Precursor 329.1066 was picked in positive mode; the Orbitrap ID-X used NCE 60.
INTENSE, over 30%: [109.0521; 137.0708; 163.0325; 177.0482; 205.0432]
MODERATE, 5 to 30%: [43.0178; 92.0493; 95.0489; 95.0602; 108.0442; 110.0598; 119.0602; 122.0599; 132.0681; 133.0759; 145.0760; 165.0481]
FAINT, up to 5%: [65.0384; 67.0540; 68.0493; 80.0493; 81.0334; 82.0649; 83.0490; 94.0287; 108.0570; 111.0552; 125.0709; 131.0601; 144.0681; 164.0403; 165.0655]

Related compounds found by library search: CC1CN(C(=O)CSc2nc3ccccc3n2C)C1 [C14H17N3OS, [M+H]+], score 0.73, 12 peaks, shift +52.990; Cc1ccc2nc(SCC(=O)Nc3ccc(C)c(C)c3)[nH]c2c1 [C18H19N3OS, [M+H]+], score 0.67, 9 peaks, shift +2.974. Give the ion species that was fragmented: [M+H]+. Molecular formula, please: C16H16N4O2S. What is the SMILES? c12ccccc1n(C)c(SCC(=O)NN=Cc1ccc(C)o1)n2. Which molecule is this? 2-[(1-methyl-1H-benzimidazol-2-yl)sulfanyl]-N'-[(5-methyl-2-furyl)methylene]acetohydrazide.
